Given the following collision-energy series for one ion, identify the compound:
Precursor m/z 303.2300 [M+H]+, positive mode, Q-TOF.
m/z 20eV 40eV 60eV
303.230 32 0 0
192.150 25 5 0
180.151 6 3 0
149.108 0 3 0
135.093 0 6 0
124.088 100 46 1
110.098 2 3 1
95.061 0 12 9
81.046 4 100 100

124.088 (C6H10N3+) rules the low-energy spectrum, and 81.046 (C4H5N2+) rules the high-energy one.
{"formula": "C16H26N6", "smiles": "[nH]1ccnc1CN(C)CC1CCCN(C)C1c1cnn(C)c1"}
